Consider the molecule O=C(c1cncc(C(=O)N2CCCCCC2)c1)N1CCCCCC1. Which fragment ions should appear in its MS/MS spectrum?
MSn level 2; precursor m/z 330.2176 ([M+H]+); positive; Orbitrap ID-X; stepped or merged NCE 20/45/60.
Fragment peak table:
strong (>30%): 98.0963 [C6H12N+] 134.0235 [C7H4NO2+] 330.2177 [C19H28N3O2+]
medium (5-30%): 55.0541 [C4H7+] 106.0285 [C6H4NO+] 107.0125 136.0392 [C7H6NO2+] 136.1119 205.1338 [C12H17N2O+] 231.1132 [C13H15N2O2+] 233.1289 [C13H17N2O2+] 251.1394
weak (<5%): 44.0494 [C2H6N+] 65.0383 [C5H5+] 78.0335 [C5H4N+] 108.0442 [C6H6NO+]
